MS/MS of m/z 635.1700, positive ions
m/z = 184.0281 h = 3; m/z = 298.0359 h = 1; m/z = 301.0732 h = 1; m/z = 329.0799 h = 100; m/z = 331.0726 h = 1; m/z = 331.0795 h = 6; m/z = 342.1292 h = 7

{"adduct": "[2M+Na]+", "neutral_mass": "306.0899", "formula": "C12H14N6O2S", "smiles": "CNC(=O)NC(=O)C(C)Sc1nnnn1-c1ccccc1", "instrument": "Bruker timsTOF Pro 2", "collision_energy": "20 eV", "ccs": "242.8"}
